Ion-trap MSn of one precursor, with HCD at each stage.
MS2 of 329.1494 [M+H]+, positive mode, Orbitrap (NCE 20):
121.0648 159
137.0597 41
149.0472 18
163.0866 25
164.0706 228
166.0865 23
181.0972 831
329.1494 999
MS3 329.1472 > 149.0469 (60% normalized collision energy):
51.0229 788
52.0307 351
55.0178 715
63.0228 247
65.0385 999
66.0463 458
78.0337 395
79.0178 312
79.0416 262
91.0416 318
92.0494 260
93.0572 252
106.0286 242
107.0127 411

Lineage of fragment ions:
C18H21N2O4+ -(C10H14NO2)-> C8H7NO2+
State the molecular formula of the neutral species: C18H20N2O4
Structural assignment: COc1ccc(CC(=O)NN=Cc2cccc(OC)c2OC)cc1
